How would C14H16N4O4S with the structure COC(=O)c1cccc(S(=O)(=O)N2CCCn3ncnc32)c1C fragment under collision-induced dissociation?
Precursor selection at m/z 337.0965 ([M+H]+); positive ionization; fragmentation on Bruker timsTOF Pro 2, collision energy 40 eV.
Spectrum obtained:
- 70.040		3 C2H4N3+
- 82.040		5 C3H4N3+
- 84.056		3 C3H6N3+
- 96.056		6 C4H6N3+
- 97.064		13
- 109.051		15 C4H5N4+
- 123.067		100 C5H7N4+
- 124.075		100
- 241.108		3
- 337.097		2 C14H17N4O4S+
CCS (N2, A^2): 172.0
